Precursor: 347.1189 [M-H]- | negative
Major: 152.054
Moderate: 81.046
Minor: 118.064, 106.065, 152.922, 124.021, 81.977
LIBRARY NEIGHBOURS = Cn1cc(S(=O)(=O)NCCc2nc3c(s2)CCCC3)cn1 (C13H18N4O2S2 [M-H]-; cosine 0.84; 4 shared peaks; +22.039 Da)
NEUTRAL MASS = 348.1256
FORMULA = C16H20N4O3S
SMILES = CC(NC(=O)c1c(C(=O)O)cnn1C)c1nc2c(s1)CCCCC2
NAME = 5-[(1-{4H,5H,6H,7H,8H-cyclohepta[d][1,3]thiazol-2-yl}ethyl)carbamoyl]-1-methyl-1H-pyrazole-4-carboxylic acid
INSTRUMENT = Bruker timsTOF Pro 2
COLLISION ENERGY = 60 eV
CCS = 190.2
